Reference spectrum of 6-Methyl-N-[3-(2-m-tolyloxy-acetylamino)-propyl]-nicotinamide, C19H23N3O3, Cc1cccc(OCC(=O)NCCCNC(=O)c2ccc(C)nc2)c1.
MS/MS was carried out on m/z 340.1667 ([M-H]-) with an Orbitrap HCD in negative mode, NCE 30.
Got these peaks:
mz: [282.1611,136.0399,107.0497,164.0713,132.0812,41.9980,106.0659,92.0499]
intensity: [1000,91,89,64,57,41,27,27]
ion: ["C17H20N3O-",null,"C7H7O-","C9H10NO2-","C9H10N-","CNO-","C7H8N-","C6H6N-"]
